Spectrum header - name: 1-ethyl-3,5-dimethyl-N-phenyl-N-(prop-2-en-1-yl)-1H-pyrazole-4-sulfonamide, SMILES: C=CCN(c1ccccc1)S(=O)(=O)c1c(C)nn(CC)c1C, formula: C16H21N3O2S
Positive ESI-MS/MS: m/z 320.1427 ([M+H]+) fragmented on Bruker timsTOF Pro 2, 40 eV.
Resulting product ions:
93.058; 140 [C6H7N+] / 96.069; 60 [C5H8N2+] / 109.077; 370 [C6H9N2+] / 118.066; 61 / 124.100; 1000 [C7H12N2+] / 132.082; 148 [C9H10N+] / 133.089; 79 [C9H11N+] / 159.023; 124 / 170.084; 63 / 183.092; 64 / 186.104; 77 / 187.110; 60
CCS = 171.2
